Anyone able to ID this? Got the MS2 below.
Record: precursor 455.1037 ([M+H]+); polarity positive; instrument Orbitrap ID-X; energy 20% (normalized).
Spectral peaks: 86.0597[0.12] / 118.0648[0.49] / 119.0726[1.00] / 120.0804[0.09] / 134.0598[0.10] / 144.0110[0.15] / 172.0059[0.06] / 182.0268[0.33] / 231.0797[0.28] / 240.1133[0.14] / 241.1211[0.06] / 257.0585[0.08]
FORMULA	C18H22N4O6S2
SMILES	Cn1cc(S(=O)(=O)N2CCOCC2)cc1C(=O)NS(=O)(=O)N1CCc2ccccc21
